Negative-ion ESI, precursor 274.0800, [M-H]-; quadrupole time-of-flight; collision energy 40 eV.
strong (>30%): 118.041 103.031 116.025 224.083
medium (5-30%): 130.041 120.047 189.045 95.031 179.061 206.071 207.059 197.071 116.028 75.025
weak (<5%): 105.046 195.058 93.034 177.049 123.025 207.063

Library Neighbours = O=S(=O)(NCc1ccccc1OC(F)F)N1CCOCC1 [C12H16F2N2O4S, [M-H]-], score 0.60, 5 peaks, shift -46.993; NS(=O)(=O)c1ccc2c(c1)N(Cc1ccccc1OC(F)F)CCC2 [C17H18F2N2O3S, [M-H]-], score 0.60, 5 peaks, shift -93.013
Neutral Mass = 275.0870
Formula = C14H11F2N3O
Fragments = 130.041 C7H4N3-, 120.047 C7H6NO-, 118.041 C6H4N3-, 116.025 C6H2N3-, 103.031 C6H3N2-
Rdbe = 10
Smiles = N#Cc1ccnc(NCc2cccc(OC(F)F)c2)c1
Name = 2-({[3-(difluoromethoxy)phenyl]methyl}amino)pyridine-4-carbonitrile
